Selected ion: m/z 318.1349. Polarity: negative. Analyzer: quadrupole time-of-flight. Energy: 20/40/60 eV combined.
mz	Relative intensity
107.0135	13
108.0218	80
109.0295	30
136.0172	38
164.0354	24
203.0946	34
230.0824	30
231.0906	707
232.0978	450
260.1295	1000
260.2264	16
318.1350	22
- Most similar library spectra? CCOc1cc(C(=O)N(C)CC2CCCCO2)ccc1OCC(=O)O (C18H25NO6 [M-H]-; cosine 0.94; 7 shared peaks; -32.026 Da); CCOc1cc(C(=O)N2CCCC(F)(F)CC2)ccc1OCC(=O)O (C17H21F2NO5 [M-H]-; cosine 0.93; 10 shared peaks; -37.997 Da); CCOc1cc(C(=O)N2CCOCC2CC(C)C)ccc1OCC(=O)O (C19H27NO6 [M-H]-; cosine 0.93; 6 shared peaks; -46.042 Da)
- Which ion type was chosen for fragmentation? [M-H]-
- Neutral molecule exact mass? 319.1420
- So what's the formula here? C17H21NO5
- Enter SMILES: C=C1CCN(C(=O)c2ccc(OCC(=O)O)c(OCC)c2)CC1
- Compound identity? 2-[2-ethoxy-4-(4-methylidenepiperidine-1-carbonyl)phenoxy]acetic acid
